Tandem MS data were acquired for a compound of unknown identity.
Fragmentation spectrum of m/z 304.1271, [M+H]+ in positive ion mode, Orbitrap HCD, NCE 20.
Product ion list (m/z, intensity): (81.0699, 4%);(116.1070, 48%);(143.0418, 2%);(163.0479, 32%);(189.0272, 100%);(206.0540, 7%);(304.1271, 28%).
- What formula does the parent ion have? C13H17F3N3O2+
- Write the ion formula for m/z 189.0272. C7H4F3N2O+
- To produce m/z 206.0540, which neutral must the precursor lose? C6H10O
- Provide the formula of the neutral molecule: C13H16F3N3O2
- Tentative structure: O=C(Nc1ccc(C(F)(F)F)nc1)NC1(CO)CCCC1
- Structure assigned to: 3-[1-(hydroxymethyl)cyclopentyl]-1-[6-(trifluoromethyl)pyridin-3-yl]urea
